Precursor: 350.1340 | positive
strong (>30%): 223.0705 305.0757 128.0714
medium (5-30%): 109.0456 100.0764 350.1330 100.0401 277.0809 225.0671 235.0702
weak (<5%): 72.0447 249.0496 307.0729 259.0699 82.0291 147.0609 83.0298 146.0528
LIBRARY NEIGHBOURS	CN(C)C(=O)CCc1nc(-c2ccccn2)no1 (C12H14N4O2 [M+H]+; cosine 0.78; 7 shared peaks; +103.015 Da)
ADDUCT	[M+H]+
FORMULA	C17H20FN3O2S
RDBE	9
SMILES	CCNC(=O)CCC(=O)Nc1nc(C)c(Cc2ccc(F)cc2)s1
INSTRUMENT	Bruker timsTOF Pro 2
COLLISION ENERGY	stepped 20/40/60 eV
CCS	186.6
